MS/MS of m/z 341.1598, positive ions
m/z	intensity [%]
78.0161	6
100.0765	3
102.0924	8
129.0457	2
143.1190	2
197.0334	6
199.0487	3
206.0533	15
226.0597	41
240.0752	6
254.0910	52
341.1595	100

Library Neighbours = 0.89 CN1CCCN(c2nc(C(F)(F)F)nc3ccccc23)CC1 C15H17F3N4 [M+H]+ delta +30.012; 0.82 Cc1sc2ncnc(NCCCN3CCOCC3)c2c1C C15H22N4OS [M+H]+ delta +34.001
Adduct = [M+H]+
Formula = C16H19F3N4O
Groups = alcohol, tertiary amine, benzene ring, pyrimidine, trifluoromethyl
Smiles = OCCN1CCCN(c2nc(C(F)(F)F)nc3ccccc23)CC1
Instrument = Bruker timsTOF Pro 2
Collision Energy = 20/40/60 eV combined
